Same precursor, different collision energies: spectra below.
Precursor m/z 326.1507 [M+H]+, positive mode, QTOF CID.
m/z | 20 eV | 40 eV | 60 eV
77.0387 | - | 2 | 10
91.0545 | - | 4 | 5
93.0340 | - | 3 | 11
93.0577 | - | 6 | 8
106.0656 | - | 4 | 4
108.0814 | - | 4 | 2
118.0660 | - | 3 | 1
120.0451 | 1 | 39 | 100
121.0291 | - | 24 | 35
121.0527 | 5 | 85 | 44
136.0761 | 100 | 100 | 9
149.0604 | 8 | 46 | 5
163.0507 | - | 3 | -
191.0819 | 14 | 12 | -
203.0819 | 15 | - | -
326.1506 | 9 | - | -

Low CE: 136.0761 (C8H10NO+) most intense. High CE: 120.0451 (C7H6NO+) most intense.
Fragments: 203.0819 C11H11N2O2+, 191.0819 C10H11N2O2+, 136.0761 C8H10NO+, 121.0527 C7H7NO+, 120.0451 C7H6NO+, 93.0340 C6H5O+
Formula: C18H19N3O3
Smiles: CCOc1ccc(-c2nnc(CNc3ccccc3OC)o2)cc1
